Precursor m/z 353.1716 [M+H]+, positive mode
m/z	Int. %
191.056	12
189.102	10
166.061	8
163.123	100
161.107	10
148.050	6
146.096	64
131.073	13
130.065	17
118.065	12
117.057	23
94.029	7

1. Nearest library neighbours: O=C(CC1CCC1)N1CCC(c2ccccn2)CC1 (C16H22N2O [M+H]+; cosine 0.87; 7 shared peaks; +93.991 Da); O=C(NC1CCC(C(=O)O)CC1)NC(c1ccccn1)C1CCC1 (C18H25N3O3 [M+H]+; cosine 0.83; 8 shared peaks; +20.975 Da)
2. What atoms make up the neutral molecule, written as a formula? C18H20N6O2
3. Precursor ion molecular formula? C18H21N6O2+
4. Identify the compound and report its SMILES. O=C(NCc1nc(-c2ccco2)n[nH]1)N1CCC(c2ccccn2)CC1
5. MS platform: Orbitrap ID-X, MSn scans merged into one pseudo-MS2
6. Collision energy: NCE 15/20/40/60 merged
